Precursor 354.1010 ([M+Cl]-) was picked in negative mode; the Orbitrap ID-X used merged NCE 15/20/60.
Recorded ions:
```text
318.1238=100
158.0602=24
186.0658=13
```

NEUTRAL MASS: 319.1321
FRAGMENTS: 318.1238 C19H16N3O2-
FORMULA: C19H17N3O2
RDBE: 13
GROUPS: amide, phenol, benzene ring, pyridine
SMILES: c1ccc(O)c2nc(C=NNC(=O)CCc3ccccc3)ccc12
NAME: N'-((8-Hydroxy-2-quinolinyl)methylene)-3-phenylpropanohydrazide
